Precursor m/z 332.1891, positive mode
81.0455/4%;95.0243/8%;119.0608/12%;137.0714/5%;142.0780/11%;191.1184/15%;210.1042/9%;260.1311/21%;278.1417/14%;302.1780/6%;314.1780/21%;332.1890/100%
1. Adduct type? [M+H]+
2. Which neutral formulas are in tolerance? C14H23F2N5O2 (-0.5 ppm), C17H22FN5O (+3.0 ppm), C12H25N7O2S (+8.4 ppm); 23 CHNOPSFCl formulas within 10 ppm
3. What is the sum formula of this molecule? C17H22FN5O
4. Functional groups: pyrazole; pyrimidine; aryl fluoride
5. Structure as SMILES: CCc1ncnc(NC2CCOC2c2ccnn2CC2CC2)c1F
6. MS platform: Bruker timsTOF Pro 2
7. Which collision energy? 20/40/60 eV combined
8. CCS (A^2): 178.6
